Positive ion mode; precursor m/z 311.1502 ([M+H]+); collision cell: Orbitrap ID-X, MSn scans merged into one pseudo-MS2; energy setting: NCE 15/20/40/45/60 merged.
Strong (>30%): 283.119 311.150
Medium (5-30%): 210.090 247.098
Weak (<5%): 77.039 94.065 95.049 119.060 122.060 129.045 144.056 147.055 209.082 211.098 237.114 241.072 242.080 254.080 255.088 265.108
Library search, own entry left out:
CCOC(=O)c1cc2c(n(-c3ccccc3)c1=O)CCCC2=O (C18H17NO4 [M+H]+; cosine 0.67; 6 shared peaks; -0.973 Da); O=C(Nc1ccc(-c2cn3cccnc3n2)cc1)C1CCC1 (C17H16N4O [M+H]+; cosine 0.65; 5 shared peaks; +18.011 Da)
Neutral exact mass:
310.1430
Top-ranked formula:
C17H18N4O2
Structure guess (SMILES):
c1ccccc1-c1nc2ncc(C(=O)OCC)c(CCC)n2n1
What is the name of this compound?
ethyl 2-phenyl-7-propyl[1,2,4]triazolo[1,5-a]pyrimidine-6-carboxylate
